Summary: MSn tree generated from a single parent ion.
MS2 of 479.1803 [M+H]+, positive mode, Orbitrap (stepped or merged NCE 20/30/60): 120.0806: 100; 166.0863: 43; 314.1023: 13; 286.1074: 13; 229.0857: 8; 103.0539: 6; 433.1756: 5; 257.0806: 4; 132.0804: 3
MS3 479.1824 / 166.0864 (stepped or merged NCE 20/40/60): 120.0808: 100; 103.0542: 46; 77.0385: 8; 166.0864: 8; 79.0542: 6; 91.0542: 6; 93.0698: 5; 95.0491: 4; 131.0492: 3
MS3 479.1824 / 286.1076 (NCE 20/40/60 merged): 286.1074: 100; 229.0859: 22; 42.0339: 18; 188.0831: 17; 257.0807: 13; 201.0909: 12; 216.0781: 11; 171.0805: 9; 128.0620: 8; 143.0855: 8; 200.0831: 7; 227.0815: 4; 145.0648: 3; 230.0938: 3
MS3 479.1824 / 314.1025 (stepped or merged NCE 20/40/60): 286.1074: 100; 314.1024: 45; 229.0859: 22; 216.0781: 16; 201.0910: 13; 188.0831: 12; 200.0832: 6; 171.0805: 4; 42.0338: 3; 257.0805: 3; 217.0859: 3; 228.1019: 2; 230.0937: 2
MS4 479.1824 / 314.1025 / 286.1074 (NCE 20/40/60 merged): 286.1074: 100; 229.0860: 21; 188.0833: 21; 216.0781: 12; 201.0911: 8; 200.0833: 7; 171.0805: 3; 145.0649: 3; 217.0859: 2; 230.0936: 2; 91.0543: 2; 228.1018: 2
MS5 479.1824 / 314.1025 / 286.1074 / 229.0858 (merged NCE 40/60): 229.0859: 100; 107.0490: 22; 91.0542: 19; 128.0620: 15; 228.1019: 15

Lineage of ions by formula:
C26H27N2O7+, minus C17H15NO5 gives C9H12NO2+
C26H27N2O7+, minus C10H11NO3 gives C16H16NO4+
C26H27N2O7+, minus C9H11NO2 gives C17H16NO5+, minus CO gives C16H16NO4+, minus C2H3NO gives C14H13O3+
Question: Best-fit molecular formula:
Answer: C26H26N2O7
Question: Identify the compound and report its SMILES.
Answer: O=C(COc1ccc2c3c(c(=O)oc2c1)CCCC3)NCC(=O)NC(Cc1ccccc1)C(=O)O
Question: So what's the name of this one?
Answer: EiM07-17378
